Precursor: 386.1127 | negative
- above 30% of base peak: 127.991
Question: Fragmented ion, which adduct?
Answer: [M+HCOO]-
Question: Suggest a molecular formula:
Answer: C15H20ClN3O4
Question: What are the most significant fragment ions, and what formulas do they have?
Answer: 127.991 C5H3ClNO-
Question: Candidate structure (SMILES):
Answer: O=C(CN1CCCCC(O)C1=O)NCCOc1ccc(Cl)cn1
Question: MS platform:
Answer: Bruker timsTOF Pro 2
Question: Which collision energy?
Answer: stepped 20/40/60 eV
Question: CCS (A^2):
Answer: 189.4
